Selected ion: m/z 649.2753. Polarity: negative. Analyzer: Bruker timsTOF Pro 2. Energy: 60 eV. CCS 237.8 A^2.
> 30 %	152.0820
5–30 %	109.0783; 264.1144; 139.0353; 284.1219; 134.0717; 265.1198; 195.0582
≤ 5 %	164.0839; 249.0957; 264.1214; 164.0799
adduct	[2M-H]-
neutral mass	325.1402
formula	C16H18F3N3O
fragments	264.1144 C16H14N3O-; 152.0820 C7H10N3O-; 139.0353 C8H5F2-; 134.0717 C7H8N3-
smiles	CCCc1cc(C(=O)NCC(c2ccccc2)C(F)(F)F)[nH]n1
